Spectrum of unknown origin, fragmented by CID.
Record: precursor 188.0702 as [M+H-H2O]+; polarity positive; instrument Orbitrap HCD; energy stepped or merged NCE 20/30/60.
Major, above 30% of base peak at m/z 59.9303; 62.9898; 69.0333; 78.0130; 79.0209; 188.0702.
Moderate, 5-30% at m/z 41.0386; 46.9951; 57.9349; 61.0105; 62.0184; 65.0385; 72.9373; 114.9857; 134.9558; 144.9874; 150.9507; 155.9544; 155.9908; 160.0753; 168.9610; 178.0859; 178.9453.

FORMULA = C11H11NO3
GROUPS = carboxylic acid, amide, benzene ring
NAME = 3-[(cyclopropylcarbonyl)amino]benzoic acid
SMILES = O=C(O)c1cccc(NC(=O)C2CC2)c1
